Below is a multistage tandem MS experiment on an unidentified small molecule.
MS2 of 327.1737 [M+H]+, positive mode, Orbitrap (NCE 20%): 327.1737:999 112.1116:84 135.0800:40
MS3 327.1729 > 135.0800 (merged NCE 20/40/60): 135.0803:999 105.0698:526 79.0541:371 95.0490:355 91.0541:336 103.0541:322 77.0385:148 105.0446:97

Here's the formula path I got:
C16H27N2O3S+ -(C7H16N2O2S)-> C9H11O+
Formula	C16H26N2O3S
Smiles	COc1ccc(CCS(=O)(=O)NCC2CCN(C)CC2)cc1
